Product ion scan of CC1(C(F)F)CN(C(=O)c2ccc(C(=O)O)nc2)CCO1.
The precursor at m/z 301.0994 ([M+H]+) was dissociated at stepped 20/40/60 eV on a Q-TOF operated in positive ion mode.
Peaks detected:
70.029 (202), 74.004 (86), 158.062 (55), 178.068 (999), 255.094 (584), 273.104 (34), 283.089 (499), 301.100 (577)
CCS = 164.0
